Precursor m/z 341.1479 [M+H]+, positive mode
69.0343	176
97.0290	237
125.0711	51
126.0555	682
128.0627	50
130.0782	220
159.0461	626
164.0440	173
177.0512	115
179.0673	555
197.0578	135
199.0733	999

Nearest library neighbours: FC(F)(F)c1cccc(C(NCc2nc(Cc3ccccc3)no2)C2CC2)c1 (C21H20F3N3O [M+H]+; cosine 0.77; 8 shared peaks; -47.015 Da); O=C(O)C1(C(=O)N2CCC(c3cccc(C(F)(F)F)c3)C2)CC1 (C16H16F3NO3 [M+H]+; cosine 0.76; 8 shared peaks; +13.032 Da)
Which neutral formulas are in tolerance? C17H19F3N2O2 (+2.2 ppm), C11H24N4O6S (-3.0 ppm), C7H20F4N8OS (-3.1 ppm), C16H24ClF3O2 (-3.1 ppm); 61 CHNOPSFCl formulas within 10 ppm
Formula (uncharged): C17H19F3N2O2
Composition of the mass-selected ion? C17H20F3N2O2+
Annotate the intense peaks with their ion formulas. 199.0733 C11H10F3+; 126.0555 C6H8NO2+; 97.0290 C5H5O2+
Detected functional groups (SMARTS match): amide; benzene ring; trifluoromethyl
Proposed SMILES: CNC(=O)C1(C(=O)NC2CC(c3ccc(C(F)(F)F)cc3)C2)CC1
Name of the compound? N'1-methyl-N1-[(1r,3r)-3-[4-(trifluoromethyl)phenyl]cyclobutyl]cyclopropane-1,1-dicarboxamide
Which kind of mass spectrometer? Bruker timsTOF Pro 2
Energy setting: 40 eV
Collision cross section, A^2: 189.3
